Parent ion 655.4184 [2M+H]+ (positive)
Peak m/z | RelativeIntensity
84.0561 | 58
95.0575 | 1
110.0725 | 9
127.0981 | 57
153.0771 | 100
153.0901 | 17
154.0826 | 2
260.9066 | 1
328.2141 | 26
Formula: C18H25N5O
Precursor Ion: C36H51N10O2+
Fragments: 328.2141 C18H26N5O+, 153.0771 C6H9N4O+, 127.0981 C5H11N4+, 110.0725 C5H8N3+, 84.0561 C3H6N3+
Groups: urea, benzene ring
Smiles: CC(NC(=O)NC1CCC(c2ccccc2)CC1)c1nncn1C
Name: 3-[1-(4-methyl-4H-1,2,4-triazol-3-yl)ethyl]-1-(4-phenylcyclohexyl)urea
Instrument: Bruker timsTOF Pro 2
Collision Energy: 60 eV
Ccs: 267.4
